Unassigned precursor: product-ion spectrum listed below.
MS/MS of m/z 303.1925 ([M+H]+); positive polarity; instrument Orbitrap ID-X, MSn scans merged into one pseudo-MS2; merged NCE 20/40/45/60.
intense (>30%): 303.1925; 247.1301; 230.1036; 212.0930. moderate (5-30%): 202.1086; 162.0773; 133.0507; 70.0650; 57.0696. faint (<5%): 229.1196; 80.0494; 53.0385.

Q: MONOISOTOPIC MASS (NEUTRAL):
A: 302.1855
Q: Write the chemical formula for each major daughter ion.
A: 247.1301 C11H15N6O+; 230.1036 C11H12N5O+; 212.0930 C11H10N5+
Q: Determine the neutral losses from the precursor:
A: C4H8 (butene) to 247.1301
Q: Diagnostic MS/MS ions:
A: 70.0650 = pyrrolinium (proline/pyrrolidine immonium); 57.0696 = butyl cation
Q: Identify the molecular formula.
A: C15H22N6O
Q: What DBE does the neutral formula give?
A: 8
Q: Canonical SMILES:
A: Cn1ncc2c(N3CCC(C(=O)NC(C)(C)C)C3)ncnc21
